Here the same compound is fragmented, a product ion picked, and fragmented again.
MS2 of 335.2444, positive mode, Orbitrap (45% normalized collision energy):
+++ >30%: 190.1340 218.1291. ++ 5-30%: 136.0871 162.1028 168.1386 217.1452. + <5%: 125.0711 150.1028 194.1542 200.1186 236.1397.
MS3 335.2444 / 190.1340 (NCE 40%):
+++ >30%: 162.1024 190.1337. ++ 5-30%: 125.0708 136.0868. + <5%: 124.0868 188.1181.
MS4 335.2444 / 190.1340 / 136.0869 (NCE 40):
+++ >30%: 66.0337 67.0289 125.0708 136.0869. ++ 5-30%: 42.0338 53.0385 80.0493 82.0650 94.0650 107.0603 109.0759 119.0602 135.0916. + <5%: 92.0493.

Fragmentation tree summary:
C18H31N4O2+, minus C7H15NO2 gives C11H16N3+, minus C4H6 gives C7H10N3+
adduct: [M+H]+
formula: C18H30N4O2
smiles: CCC(C)C(CO)NC(=O)C1CCCN(c2nc(C)cc(C)n2)C1
